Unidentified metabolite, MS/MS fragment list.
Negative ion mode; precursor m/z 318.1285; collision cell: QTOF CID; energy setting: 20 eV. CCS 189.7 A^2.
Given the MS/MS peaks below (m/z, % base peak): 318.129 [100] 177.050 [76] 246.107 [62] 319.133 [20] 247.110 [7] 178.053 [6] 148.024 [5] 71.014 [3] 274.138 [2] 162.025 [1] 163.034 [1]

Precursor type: [M-H]-. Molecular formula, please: C16H21N3O2S. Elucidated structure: C(CN1CCN(c2nc3cccc(C)c3s2)C(C)C1)C(=O)O. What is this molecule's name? 3-[3-methyl-4-(7-methyl-1,3-benzothiazol-2-yl)piperazin-1-yl]propanoic acid.
